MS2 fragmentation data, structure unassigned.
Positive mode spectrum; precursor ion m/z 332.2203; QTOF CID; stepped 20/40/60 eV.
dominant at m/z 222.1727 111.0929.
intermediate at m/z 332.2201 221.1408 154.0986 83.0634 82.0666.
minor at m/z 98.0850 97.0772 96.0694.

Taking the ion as [M+H]+, the neutral mass is 332.2203 - 1.0073 = 331.2130 Da.
16 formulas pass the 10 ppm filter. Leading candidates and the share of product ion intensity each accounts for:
C13H26FN7O2 -0.5 ppm, 98%
C14H30N5O2P -2.1 ppm, 98%
C16H25N7O +2.9 ppm, 98%
Tied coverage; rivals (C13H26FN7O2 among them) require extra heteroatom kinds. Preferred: C16H25N7O, +2.9 ppm, RDBE 8.
Given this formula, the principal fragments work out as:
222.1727 C11H20N5+, loss of C5H6N2O
221.1408 C11H17N4O+, loss of C5H9N3
154.0986 C7H12N3O+, loss of C9H14N4
111.0929 C6H11N2+, loss of C10H15N5O
98.0850 C5H10N2+, loss of C11H16N5O
97.0772 C5H9N2+, loss of C11H17N5O
82.0666 C5H8N+, loss of C11H18N6O
Candidate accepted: CCn1c(C)nnc1CN1CCN(C)C(c2nc(C3CC3)no2)C1, C16H25N7O.
